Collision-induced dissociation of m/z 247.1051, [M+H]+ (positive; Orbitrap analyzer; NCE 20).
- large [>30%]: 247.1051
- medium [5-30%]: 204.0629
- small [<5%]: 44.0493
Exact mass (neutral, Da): 246.0980
Which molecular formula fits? C11H13F3N2O
Label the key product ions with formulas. 204.0629 C9H9F3NO+
Groups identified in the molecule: secondary amine; aniline nitrogen; benzene ring; piperazine; trifluoromethyl
Deduced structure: FC(F)(F)Oc1ccc(N2CCNCC2)cc1
